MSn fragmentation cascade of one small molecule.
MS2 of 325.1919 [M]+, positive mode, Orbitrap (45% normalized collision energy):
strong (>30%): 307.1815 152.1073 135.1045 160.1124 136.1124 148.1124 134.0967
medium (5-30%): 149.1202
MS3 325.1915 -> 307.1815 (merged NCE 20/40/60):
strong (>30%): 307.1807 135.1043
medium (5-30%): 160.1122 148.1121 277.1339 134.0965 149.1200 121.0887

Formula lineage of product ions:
C20H25N2O2+ -(H2O)-> C20H23N2O+
FORMULA	C20H25N2O2+
CLASS	Alkaloids and derivatives > Macroline alkaloids
SMILES	CC=C1C[N+]2(C)C3CC1C(CO)C2Cc1c3[nH]c2ccc(O)cc12
NAME	Spegatrine
